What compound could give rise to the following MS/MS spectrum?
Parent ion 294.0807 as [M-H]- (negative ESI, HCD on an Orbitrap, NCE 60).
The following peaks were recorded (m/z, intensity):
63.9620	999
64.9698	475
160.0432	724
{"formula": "C14H17NO4S", "smiles": "Cc1ccc(S(=O)(=O)N2CC3CCC2C3)cc1C(=O)O"}
